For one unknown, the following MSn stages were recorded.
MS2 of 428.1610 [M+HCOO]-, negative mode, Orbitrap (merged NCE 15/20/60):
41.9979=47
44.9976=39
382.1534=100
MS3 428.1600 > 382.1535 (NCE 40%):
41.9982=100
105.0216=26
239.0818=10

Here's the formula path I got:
C25H22N3O4- -(CH2O2)-> C24H20N3O2-
Formula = C24H21N3O2
Smiles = O=C(NCCc1c[nH]c2ccccc12)c1cc2occc2n1Cc1ccccc1
